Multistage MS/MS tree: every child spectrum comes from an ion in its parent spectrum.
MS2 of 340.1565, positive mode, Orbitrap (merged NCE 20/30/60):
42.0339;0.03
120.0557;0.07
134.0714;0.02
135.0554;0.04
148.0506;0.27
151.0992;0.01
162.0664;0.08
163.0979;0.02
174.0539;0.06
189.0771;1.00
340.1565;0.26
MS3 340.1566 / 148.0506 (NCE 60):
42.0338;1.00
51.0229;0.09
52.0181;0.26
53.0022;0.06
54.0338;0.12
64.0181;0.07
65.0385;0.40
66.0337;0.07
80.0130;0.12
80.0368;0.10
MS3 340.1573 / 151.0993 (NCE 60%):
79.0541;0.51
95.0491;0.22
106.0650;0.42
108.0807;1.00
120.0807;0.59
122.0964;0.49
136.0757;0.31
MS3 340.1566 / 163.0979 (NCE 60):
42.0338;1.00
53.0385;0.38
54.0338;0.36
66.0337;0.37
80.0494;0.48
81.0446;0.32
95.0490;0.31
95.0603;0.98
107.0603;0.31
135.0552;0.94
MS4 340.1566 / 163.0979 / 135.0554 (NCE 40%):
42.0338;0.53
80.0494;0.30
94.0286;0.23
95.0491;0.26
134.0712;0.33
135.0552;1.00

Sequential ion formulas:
C18H19FN5O+, minus C10H8FNO gives C8H11N4+
Question: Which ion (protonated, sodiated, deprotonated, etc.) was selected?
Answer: [M+H]+
Question: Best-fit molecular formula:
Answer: C18H18FN5O
Question: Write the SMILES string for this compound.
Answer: Cn1cc(-c2nn(C)cc2C(=O)Nc2ccc(F)c(C3CC3)c2)cn1
